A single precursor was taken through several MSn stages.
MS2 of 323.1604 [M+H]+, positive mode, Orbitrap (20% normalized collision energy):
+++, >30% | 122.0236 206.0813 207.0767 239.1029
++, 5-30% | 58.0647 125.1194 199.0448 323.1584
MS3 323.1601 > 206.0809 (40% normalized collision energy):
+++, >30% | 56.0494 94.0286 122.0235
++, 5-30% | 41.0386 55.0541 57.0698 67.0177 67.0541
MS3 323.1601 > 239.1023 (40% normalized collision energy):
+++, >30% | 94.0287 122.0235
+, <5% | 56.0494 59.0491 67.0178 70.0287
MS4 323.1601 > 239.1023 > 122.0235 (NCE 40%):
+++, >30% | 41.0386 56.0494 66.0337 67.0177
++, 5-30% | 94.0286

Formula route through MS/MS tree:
C16H23N2O5+ -(C5H11NO2)-> C11H12NO3+
C16H23N2O5+ -(C5H8O)-> C11H15N2O4+ -(C5H11NO2)-> C6H4NO2+
1. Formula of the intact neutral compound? C16H22N2O5
2. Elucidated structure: COC(=O)CCCNC(=O)c1ccnc(OC2CCOCC2)c1
